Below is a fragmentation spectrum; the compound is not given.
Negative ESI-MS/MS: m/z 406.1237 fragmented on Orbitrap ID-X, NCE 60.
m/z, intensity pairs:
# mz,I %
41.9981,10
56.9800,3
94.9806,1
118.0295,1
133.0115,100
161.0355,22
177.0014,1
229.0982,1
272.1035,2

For [M-H]- the neutral molecule weighs 406.1237 + 1.0073 = 407.1310.
Mass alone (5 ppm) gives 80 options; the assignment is C22H21N3O3S, error +1.5 ppm, RDBE 14.
With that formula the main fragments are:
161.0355 C8H5N2O2-, loss of C14H15NOS
133.0115 C8H5S-, loss of C14H15N3O3
41.9981 CNO-, loss of C21H20N2O2S; cyanate
Pieces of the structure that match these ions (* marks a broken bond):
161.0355 *NC(=O)c1ccccc1NC(*)=O
133.0115 *c1cc2ccccc2s1
Confirmed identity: ANA-12, C22H21N3O3S, O=C(Nc1ccccc1C(=O)NC1CCCCNC1=O)c1cc2ccccc2s1
What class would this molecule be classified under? 1-benzothiophenes
